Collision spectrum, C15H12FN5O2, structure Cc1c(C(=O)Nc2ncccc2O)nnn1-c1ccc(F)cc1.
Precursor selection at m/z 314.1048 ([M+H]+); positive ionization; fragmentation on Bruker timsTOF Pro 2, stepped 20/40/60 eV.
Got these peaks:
95.030 43
136.056 100
137.045 34
148.058 40
175.052 52
176.060 27
286.099 97
314.105 30
